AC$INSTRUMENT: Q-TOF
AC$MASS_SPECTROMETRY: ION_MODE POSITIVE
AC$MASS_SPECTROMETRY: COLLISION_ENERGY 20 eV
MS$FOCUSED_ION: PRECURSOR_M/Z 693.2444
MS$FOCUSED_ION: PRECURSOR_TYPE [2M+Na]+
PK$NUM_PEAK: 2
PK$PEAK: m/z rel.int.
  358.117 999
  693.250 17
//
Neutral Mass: 335.1270
Formula: C19H17N3O3
Fragments: 358.117 C19H17N3NaO3+
